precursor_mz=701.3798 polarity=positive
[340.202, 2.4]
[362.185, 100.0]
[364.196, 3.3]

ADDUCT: [2M+Na]+
FORMULA: C20H25N3O2
INSTRUMENT: Bruker timsTOF Pro 2
COLLISION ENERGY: 40 eV
CCS: 249.8
